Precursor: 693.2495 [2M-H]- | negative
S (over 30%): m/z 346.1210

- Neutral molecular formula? C17H18FN3O4
- Precursor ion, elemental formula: C34H35F2N6O8-
- Which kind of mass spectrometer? Bruker timsTOF Pro 2
- CE: 20 eV
- CCS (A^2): 253.2
